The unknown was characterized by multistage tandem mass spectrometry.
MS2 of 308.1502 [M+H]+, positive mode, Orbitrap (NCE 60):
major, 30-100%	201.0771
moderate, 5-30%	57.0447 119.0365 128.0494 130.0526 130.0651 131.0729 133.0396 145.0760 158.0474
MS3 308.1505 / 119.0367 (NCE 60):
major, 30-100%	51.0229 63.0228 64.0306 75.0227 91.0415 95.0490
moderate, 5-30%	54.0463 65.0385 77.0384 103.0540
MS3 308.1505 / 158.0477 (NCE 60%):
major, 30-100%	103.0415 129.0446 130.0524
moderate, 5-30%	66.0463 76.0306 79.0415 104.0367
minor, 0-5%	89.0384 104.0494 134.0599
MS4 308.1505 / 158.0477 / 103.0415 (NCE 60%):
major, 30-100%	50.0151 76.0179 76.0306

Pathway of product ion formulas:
C17H18N5O+, minus C10H13N4 gives C7H5NO+
formula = C17H17N5O
smiles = c1(-n2cc(C)nn2)ccc(NC(=O)Nc2ccccc2C)cc1
name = DDX3-IN-1
